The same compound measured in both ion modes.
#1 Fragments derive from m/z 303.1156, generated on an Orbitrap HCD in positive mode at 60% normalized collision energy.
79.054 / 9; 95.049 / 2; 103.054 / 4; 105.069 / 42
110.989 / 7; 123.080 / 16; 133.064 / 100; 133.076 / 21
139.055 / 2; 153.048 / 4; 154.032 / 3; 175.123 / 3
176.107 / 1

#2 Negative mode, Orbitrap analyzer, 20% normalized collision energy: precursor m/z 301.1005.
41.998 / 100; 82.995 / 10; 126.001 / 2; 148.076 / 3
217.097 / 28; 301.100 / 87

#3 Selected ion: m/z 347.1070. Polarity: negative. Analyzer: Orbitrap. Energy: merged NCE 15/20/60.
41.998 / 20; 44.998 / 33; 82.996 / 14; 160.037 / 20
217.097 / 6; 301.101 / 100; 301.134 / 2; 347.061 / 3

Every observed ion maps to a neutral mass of 302.1083 from 303.1156 as [M+H]+; 302.1078 from 301.1005 as [M-H]-; 302.1088 from 347.1070 as [M+HCOO]-.
Formula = C16H18N2O2S
Fragments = from the [M+HCOO]- precursor, 301.101 C16H17N2O2S-, 217.097 C12H13N2O2-, 82.996 C4H3S-, 41.998 CNO-
Smiles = C(=O)(NCCNC(=O)c1ccc(C)c(C)c1)c1cccs1
